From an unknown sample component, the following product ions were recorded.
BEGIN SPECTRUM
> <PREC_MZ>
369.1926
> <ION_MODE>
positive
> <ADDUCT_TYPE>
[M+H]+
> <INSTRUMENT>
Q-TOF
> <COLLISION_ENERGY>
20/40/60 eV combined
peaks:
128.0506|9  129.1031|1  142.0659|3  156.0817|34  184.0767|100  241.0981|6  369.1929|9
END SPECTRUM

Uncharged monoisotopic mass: 368.1848. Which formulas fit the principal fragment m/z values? 241.0981 C14H13N2O2+; 184.0767 C12H10NO+; 156.0817 C11H10N+; 128.0506 C9H6N+. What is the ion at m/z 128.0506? C9H6N+. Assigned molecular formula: C20H24N4O3. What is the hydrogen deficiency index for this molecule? 11. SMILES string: c1cc(CCC(=O)NCC(=O)N2CCCC2C(=O)NC)nc2ccccc12.
